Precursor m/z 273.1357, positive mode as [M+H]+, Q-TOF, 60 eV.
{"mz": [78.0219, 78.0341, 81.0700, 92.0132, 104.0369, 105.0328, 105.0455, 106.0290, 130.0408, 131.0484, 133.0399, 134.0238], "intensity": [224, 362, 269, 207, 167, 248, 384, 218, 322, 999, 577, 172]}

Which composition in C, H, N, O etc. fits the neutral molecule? C14H16N4O2. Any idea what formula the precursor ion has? C14H17N4O2+. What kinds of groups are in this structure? pyridine. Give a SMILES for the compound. Cc1noc2ncc(-c3nnc(CCC(C)C)o3)cc12. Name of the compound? 2-{3-methyl-[1,2]oxazolo[5,4-b]pyridin-5-yl}-5-(3-methylbutyl)-1,3,4-oxadiazole.
